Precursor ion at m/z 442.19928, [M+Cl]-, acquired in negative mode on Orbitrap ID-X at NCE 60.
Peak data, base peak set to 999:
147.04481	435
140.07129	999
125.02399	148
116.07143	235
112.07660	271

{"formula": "C22H33NO6", "smiles": "CC(=O)NC(C(=O)OC1CCC(C)(C)C2CC=C3C(=O)OCC3(O)C12C)C(C)C", "name": "Berkedrimane B"}
